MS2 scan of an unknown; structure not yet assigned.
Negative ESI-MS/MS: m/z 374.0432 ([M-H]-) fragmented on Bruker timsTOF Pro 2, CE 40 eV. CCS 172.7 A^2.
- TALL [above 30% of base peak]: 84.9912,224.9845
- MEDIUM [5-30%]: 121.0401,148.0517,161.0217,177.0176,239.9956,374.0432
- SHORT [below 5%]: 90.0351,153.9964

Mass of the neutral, [M-H]- basis: 374.0432 + 1.0073 = 375.0505 Da
160 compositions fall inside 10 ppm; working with C14H12F3N3O4S (+1.1 ppm; RDBE 9).
With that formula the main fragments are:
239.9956 C7H5F3NO3S-, loss of C7H6N2O
224.9845 C7H4F3O3S-, loss of C7H7N3O
161.0217 C7H4F3O-, loss of C7H7N3O3S
148.0517 C7H6N3O-, loss of C7H5F3O3S
84.9912 CF3O-, loss of C13H11N3O3S
Each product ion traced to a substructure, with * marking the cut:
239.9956 *N(*)S(=O)(=O)c1cccc(OC(F)(F)F)c1
224.9845 *S(=O)(=O)c1cccc(OC(F)(F)F)c1
161.0217 *c1cccc(OC(F)(F)F)c1
148.0517 *N1CCc2c(nc[nH]c2=O)C1
The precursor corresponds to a C14H12F3N3O4S species with structure O=c1[nH]cnc2c1CCN(S(=O)(=O)c1cccc(OC(F)(F)F)c1)C2.
